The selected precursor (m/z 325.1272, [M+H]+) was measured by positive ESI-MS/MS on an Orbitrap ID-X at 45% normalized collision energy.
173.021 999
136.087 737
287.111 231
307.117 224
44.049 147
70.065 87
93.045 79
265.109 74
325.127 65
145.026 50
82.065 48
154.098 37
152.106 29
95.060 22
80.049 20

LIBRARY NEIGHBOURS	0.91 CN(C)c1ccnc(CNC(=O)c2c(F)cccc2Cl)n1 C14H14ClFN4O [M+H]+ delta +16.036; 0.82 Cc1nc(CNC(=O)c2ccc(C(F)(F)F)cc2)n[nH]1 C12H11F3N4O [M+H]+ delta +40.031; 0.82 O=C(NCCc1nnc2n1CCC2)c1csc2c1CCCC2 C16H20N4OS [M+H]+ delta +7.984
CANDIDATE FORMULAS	C15H15F3N4O (+0.4 ppm), C7H17ClF4N8 (-0.5 ppm), C9H17FN6O6 (+1.7 ppm), C12H16F4N4O2 (-3.1 ppm), C12H17ClN8O (-4.5 ppm); 27 CHNOPSFCl formulas within 5 ppm
FORMULA	C15H15F3N4O
FRAGMENTS	307.117 C15H14F3N4+; 287.111 C15H13F2N4+; 265.109 C15H13N4O+; 173.021 C8H4F3O+; 145.026 C7H4F3+; 136.087 C7H10N3+; 93.045 C5H5N2+; 44.049 C2H6N+
SMILES	CN(C)c1ccnc(CNC(=O)c2ccccc2C(F)(F)F)n1
